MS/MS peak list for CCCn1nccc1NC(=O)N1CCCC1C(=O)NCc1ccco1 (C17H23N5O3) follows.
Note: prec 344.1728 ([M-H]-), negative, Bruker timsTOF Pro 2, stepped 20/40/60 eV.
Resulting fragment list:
67.019 ... 0.02 (C4H3O-), 96.045 ... 0.05 (C5H6NO-), 113.072 ... 0.15 (C5H9N2O-), 124.088 ... 0.02 (C6H10N3-), 193.099 ... 1.00 (C10H13N2O2-), 344.173 ... 0.03 (C17H22N5O3-)
Collision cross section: 190.4
